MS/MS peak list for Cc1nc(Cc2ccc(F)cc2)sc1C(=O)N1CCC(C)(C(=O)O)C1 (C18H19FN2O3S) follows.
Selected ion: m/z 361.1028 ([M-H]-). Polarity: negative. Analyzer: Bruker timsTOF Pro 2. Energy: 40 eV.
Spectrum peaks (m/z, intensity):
70.9959 100
94.0417 3
206.0353 5
206.0454 37
315.1023 8
Ion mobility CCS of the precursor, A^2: 201.8
